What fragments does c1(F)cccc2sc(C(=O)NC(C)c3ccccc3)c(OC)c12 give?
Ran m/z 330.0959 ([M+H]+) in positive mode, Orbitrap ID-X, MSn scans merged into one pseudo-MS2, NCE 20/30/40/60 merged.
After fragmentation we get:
# strong (over 30%)
209.007 [C10H6FO2S+] 226.034 [C10H9FNO2S+] 105.070 [C8H9+] 137.993 [C7H3FS+] 211.994
# medium (5 to 30%)
107.029 193.983 [C9H3FO2S+] 51.023 77.038 [C6H5+] 103.054 [C8H7+] 95.049 79.054 [C6H7+]
